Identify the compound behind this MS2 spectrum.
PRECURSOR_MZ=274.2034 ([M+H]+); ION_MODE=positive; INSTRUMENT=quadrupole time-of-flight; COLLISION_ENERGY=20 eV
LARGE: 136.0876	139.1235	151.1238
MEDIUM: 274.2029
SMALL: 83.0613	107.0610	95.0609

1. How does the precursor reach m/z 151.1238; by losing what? C6H9N3
2. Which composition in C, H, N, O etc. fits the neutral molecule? C15H23N5
3. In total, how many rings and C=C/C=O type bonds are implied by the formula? 7
4. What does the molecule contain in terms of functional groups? pyrazole, pyrimidine
5. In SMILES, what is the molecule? CCCCn1cc(CNc2nc(C)cc(C)n2)c(C)n1
